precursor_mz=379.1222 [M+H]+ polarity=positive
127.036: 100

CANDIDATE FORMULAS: C17H16F2N4O4 (+2.5 ppm), C20H23FO2S2 (+6.8 ppm), C15H24ClFN4S2 (+9.1 ppm); 141 CHNOPSFCl formulas within 10 ppm
FORMULA: C17H16F2N4O4
PRECURSOR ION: C17H17F2N4O4+
NAME: 2-(1,3-dimethyl-2,6-dioxo-2,3,6,7-tetrahydro-1H-purin-7-yl)ethyl 2-(2,3-difluorophenyl)acetate
SMILES: Cn1c(=O)c2c(ncn2CCOC(=O)Cc2cccc(F)c2F)n(C)c1=O
INSTRUMENT: Bruker timsTOF Pro 2
COLLISION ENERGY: 60 eV
CCS: 175.2
